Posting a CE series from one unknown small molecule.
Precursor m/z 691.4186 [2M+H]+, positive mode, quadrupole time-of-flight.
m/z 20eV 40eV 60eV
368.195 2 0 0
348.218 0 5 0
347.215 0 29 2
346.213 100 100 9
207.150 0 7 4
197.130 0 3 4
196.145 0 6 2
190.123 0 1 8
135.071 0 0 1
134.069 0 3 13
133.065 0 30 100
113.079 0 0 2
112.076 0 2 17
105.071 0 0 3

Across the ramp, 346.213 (C19H28N3O3+) is the base peak at the low end and 133.065 (C9H9O+) at the high end.
FRAGMENTS: 346.213 C19H28N3O3+, 133.065 C9H9O+, 112.076 C6H10NO+
FORMULA: C19H27N3O3
NAME: N-[(2R)-2-[(4-ethylphenyl)formamido]propyl]-1-methyl-6-oxopiperidine-2-carboxamide
SMILES: CCc1ccc(C(=O)NC(C)CNC(=O)C2CCCC(=O)N2C)cc1
